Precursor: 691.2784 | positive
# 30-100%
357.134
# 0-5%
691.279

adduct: [2M+Na]+
formula: C16H19FN4O3
instrument: Bruker timsTOF Pro 2
collision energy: stepped 20/40/60 eV
ccs: 248.1
